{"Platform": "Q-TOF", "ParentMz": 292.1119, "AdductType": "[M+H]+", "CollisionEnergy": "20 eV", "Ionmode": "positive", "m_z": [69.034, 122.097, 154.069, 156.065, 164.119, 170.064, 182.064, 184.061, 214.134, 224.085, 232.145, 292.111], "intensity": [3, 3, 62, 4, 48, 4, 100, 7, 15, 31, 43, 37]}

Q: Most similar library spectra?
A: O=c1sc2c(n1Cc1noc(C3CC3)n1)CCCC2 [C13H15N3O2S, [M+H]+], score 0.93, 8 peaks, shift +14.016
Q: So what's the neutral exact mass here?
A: 291.1041
Q: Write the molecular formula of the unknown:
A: C14H17N3O2S
Q: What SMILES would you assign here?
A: CC1CCc2c(sc(=O)n2Cc2noc(C3CC3)n2)C1
